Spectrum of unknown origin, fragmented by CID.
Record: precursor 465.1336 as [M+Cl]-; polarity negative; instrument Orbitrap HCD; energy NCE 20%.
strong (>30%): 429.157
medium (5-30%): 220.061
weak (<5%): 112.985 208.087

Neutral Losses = ClH (hydrogen chloride) to 429.157
Formula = C24H22N4O4
Smiles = COc1ccc(C(=O)NCC(=O)Nc2ccc(-n3cnc4ccccc43)cc2)cc1OC
